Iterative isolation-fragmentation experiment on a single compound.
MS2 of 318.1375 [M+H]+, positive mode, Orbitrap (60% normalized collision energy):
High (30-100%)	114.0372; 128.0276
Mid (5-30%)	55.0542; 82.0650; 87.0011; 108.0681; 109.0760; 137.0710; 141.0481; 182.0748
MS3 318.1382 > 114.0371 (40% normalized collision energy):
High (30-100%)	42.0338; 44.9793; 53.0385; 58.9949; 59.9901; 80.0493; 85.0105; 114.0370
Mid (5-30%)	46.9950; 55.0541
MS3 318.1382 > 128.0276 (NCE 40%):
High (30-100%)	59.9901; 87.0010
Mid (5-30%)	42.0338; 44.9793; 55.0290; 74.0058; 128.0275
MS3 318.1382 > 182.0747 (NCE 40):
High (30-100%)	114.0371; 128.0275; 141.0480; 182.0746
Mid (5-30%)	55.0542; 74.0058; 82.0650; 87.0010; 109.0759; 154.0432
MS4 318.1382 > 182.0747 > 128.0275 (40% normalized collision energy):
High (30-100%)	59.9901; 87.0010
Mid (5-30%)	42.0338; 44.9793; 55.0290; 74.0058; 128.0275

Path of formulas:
C15H20N5OS+ -(C11H14N2O)-> C4H6N3S+
C15H20N5OS+ -(C7H8N2O)-> C8H12N3S+ -(C4H6)-> C4H6N3S+
Provide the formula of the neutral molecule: C15H19N5OS
Enter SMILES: Cc1nsc(N2CCC(COc3ccc(C4CC4)nn3)C2)n1
